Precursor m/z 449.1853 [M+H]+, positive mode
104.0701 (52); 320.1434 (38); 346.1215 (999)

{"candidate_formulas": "C21H28N4O5S (0.0 ppm), C16H31F2N2O8P (-1.3 ppm), C15H31Cl2FN6O4 (+2.8 ppm), C12H27F3N10OS2 (+3.9 ppm), C27H23F3N2O (+4.0 ppm); 102 CHNOPSFCl formulas within 5 ppm", "formula": "C21H28N4O5S", "precursor_ion": "C21H29N4O5S+", "name": "ETHYL N-({1-[4-METHYL-5-(4-METHYLPHENYL)-1,1-DIOXIDO-3-ISOTHIAZOLYL]-4-PIPERIDINYL}CARBAMOYL)GLYCINATE", "smiles": "CCOC(=O)CNC(=O)NC1CCN(C2=NS(=O)(=O)C(c3ccc(C)cc3)=C2C)CC1", "instrument": "Orbitrap ID-X", "collision_energy": "NCE 20"}
